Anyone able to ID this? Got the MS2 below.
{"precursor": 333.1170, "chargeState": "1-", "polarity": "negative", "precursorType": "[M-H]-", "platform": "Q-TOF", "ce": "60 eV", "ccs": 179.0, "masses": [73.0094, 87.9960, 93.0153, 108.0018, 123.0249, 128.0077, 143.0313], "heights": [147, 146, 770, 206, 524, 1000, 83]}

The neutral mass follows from [M-H]- as 333.1170 + 1.0073 = 334.1243 Da.
Even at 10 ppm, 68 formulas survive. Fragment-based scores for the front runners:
C16H16F2N4O2 +0.4 ppm, 100%
C9H16F2N10S -1.6 ppm, 100%
C16H24F2OS2 +1.8 ppm, 100%
C15H20F2O6 +4.4 ppm, 100%
C16H16F2N4O2 and C15H20F2O6 tie on the fragments. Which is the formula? C16H16F2N4O2 (+0.4 ppm, RDBE 10).
MS2 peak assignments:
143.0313 C7H5F2O-, loss of C9H10N4O
123.0249 C7H4FO-, loss of C9H11FN4O
Putative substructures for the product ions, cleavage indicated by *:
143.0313 *c1c(F)cc(OC)cc1F
Identified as COc1cc(F)c(C(=O)Nc2cncnc2N2CCCC2)c(F)c1 (molecular formula C16H16F2N4O2).
